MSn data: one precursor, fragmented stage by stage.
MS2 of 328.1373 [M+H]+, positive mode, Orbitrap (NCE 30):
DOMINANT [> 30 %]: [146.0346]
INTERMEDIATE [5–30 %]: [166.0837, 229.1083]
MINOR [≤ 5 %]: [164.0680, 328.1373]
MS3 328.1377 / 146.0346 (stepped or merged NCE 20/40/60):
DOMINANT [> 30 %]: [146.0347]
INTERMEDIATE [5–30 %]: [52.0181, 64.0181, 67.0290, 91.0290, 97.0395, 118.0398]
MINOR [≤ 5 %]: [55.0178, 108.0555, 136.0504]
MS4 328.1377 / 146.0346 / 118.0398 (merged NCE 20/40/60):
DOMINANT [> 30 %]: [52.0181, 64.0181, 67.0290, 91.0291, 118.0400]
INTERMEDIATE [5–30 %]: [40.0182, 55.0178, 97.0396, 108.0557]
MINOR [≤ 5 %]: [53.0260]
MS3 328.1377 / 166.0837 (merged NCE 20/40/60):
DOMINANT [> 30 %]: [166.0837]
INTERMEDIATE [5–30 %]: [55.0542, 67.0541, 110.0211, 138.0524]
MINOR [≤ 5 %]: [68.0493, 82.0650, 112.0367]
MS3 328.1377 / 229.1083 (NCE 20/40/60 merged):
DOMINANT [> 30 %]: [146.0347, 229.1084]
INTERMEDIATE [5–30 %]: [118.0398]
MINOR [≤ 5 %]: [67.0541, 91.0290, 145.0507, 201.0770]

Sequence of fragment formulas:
C14H17F3N5O+, minus C7H13F3N2 gives C7H4N3O+, minus CO gives C6H4N3+
C14H17F3N5O+, minus C7H6N4O gives C7H11F3N+
C14H17F3N5O+, minus C2H4F3N gives C12H13N4O+
1. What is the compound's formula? C14H16F3N5O
2. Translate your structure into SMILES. O=C(NC1CCN(CC(F)(F)F)CC1)c1cnn2ccncc12
3. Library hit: N-[1-(2,2,2-trifluoroethyl)piperidin-4-yl]pyrazolo[1,5-a]pyrazine-3-carboxamide
